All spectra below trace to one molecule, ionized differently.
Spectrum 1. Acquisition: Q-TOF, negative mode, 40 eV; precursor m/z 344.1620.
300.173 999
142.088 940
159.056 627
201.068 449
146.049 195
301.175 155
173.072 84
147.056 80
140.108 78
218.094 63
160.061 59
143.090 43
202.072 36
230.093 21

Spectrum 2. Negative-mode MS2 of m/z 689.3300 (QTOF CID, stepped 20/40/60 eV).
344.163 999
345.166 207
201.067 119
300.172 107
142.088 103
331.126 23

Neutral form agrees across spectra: 345.1693 from 344.1620 as [M-H]-; 345.1686 from 689.3300 as [2M-H]-.
{"formula": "C18H23N3O4", "fragments": "from the [M-H]- precursor, 300.173 C17H22N3O2-, 201.068 C11H9N2O2-, 159.056 C9H7N2O-, 146.049 C8H6N2O-, 142.088 C7H12NO2-", "smiles": "CC1CC(C(=O)O)CN(C(=O)CCCc2ccc3[nH]c(=O)[nH]c3c2)C1"}
